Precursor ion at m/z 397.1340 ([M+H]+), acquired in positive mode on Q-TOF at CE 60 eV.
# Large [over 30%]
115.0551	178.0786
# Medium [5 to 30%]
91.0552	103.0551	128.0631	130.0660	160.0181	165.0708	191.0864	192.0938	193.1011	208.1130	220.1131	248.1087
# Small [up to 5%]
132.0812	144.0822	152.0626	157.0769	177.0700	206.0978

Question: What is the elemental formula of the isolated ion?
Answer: C20H21N4O3S+
Question: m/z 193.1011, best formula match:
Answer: C15H13+
Question: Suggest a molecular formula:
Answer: C20H20N4O3S
Question: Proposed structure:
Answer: NS(=O)(=O)c1cnn(CC(=O)N2CCc3ccccc3C2c2ccccc2)c1
